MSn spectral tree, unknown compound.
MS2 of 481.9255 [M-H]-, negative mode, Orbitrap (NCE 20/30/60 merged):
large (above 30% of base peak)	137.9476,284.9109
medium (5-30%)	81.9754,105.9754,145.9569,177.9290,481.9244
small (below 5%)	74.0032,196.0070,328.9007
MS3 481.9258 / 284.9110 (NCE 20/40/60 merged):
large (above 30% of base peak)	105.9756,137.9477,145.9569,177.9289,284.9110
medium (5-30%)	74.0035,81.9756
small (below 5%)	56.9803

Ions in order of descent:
C18H10Cl2N3O3S3-, minus C8H7NO3S gives C10H3Cl2N2S2-
Formula:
C18H11Cl2N3O3S3
Proposed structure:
c1cc(S(C)(=O)=O)ccc1NC(=O)c1cc(C#N)c(Sc2c(Cl)cncc2Cl)s1
